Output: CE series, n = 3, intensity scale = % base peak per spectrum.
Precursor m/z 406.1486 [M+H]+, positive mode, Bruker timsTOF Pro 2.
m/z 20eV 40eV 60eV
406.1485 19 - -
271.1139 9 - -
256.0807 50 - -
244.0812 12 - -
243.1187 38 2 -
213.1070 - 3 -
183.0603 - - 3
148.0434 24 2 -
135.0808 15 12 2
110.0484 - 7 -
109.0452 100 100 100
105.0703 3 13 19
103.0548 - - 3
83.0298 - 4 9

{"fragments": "256.0807 C12H15FNO2S+, 244.0812 C11H15FNO2S+, 148.0434 C5H10NO2S+, 135.0808 C9H11O+, 109.0452 C7H6F+, 105.0703 C8H9+", "formula": "C21H24FNO4S", "smiles": "O(CC(=O)N(Cc1ccccc1F)C1CCS(=O)(=O)C1)c1cccc(C)c1C", "name": "2-(2,3-dimethylphenoxy)-N-(1,1-dioxo-1lambda6-thiolan-3-yl)-N-[(2-fluorophenyl)methyl]acetamide"}
